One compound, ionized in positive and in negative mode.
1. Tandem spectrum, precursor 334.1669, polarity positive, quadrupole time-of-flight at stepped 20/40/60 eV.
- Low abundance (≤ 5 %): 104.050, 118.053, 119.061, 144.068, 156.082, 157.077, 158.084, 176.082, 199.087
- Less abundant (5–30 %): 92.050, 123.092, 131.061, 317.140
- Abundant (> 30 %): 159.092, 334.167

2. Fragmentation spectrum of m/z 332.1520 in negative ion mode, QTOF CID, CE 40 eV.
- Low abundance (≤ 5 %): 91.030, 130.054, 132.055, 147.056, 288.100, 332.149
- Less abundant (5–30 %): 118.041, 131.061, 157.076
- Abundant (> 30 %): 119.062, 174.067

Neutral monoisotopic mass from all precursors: 333.1596 from 334.1669 as [M+H]+; 333.1593 from 332.1520 as [M-H]-.
FORMULA	C19H19N5O
FRAGMENTS	from the [M-H]- precursor, 174.067 C9H8N3O-; 157.076 C10H9N2-; 131.061 C8H7N2-; 119.062 C7H7N2-; 118.041 C6H4N3-
SMILES	n1cc(C(=O)NCC#C)ccc1NCCCc1nc2ccccc2[nH]1
